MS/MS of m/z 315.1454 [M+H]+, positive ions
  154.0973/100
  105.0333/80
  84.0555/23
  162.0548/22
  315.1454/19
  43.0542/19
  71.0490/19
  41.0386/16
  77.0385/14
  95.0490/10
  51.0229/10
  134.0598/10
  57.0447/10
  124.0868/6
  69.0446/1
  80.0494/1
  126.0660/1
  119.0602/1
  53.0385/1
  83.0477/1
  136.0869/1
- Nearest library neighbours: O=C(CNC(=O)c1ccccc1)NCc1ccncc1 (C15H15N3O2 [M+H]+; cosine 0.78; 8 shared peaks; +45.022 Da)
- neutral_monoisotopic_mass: 314.1379
- Possible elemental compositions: C8H20ClFN8O2 (-0.2 ppm), C16H18N4O3 (+0.7 ppm), C14H20F2N4S (+1.4 ppm), C9H18N10OS (-1.4 ppm), C11H18F4N4O2 (+4.9 ppm); 21 CHNOPSFCl formulas within 5 ppm
- Predicted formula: C16H18N4O3
- The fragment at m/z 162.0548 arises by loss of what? C7H11N3O
- Diagnostic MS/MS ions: 105.0333 = benzoyl; 77.0385 = phenyl
- Annotation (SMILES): O=C(CNC(=O)c1ccccc1)Nc1cnn(C2CCOC2)c1
- Which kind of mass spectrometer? Orbitrap ID-X, MSn scans merged into one pseudo-MS2
- Which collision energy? NCE 15/20/30/40/60 merged
